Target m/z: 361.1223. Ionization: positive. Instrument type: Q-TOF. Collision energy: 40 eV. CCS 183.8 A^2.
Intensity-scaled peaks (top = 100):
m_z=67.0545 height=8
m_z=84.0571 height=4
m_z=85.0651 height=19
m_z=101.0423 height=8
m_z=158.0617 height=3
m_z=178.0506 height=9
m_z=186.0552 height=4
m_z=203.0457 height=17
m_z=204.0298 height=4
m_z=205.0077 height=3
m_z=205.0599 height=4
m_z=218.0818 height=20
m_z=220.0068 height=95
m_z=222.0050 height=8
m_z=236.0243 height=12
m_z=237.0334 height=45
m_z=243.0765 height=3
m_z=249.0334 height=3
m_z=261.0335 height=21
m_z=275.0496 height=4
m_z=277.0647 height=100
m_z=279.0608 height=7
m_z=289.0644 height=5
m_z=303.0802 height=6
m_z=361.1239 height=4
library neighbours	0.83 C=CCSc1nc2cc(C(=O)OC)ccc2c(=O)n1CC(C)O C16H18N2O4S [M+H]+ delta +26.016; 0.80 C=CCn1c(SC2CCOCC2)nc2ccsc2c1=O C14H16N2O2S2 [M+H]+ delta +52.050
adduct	[M+H]+
neutral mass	360.1144
formula	C18H20N2O4S
fragments	277.0647 C13H13N2O3S+, 261.0335 C12H9N2O3S+, 220.0068 C10H6NO3S+
smiles	C=CCSc1nc2cc(C(=O)OC)ccc2c(=O)n1CC1CCCO1
